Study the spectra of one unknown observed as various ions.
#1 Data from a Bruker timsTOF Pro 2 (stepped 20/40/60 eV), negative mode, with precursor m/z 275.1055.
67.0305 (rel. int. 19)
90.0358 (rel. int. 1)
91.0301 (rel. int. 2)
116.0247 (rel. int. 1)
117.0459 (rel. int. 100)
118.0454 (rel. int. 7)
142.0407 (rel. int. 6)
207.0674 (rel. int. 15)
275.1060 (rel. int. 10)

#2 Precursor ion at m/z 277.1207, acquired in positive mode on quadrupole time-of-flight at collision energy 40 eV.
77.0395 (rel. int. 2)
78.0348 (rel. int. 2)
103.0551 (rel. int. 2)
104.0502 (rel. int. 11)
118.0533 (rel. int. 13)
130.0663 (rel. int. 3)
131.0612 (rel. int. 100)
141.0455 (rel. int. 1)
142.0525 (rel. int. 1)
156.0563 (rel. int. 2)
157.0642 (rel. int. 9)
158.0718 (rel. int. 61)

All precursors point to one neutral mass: 276.1128 from 275.1055 as [M-H]-, 276.1134 from 277.1207 as [M+H]+.
Question: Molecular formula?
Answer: C15H12N6
Question: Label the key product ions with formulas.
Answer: from the [M-H]- precursor, 207.0674 C12H7N4-, 142.0407 C8H4N3-, 117.0459 C7H5N2-, 67.0305 C3H3N2-
Question: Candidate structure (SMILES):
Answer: N#Cc1ccc(NCc2cccnc2-n2cccn2)nc1
